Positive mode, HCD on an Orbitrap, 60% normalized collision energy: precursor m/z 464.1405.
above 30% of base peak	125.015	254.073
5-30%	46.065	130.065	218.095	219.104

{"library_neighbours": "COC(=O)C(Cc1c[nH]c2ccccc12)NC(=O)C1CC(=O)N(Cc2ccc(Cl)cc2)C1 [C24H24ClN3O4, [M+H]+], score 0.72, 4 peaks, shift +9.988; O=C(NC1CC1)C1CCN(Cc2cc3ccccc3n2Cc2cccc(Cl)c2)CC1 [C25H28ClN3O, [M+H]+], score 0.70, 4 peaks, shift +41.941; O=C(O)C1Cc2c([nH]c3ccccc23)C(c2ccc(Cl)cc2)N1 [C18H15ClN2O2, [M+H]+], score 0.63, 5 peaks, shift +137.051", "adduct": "[M+NH4]+", "neutral_mass": "446.1067", "formula": "C22H23ClN2O4S", "diagnostic_ions": "125.015 = chlorobenzyl", "rdbe": "12", "groups": "amide, sulfone, benzene ring, indole, aryl chloride", "smiles": "O=C(Cn1cc(S(=O)(=O)Cc2ccccc2Cl)c2ccccc21)NCC1CCCO1"}
